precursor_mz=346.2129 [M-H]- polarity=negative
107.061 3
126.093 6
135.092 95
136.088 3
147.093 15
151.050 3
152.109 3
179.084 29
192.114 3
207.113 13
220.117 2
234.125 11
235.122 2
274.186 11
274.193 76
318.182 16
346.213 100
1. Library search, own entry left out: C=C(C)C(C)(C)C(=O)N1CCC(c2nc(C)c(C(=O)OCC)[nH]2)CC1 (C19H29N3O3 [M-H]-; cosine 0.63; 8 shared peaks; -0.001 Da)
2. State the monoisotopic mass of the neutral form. 347.2209
3. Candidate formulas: C13H30N7O2P (+0.9 ppm), C19H29N3O3 (-2.1 ppm), C19H32ClF2N (+3.0 ppm), C12H29N9OS (-4.0 ppm), C20H27F2N3 (+8.3 ppm); 20 CHNOPSFCl formulas within 10 ppm
4. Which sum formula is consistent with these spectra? C19H29N3O3
5. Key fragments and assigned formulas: 318.182 C17H24N3O3-, 274.193 C16H24N3O-, 179.084 C9H11N2O2-, 147.093 C9H11N2-, 135.092 C8H11N2-
6. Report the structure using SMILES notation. CCOC(=O)c1[nH]c(C2CCN(C(=O)C(C)(C)C3CC3)CC2)nc1C
7. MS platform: Bruker timsTOF Pro 2
8. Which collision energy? 40 eV
9. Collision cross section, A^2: 205.8
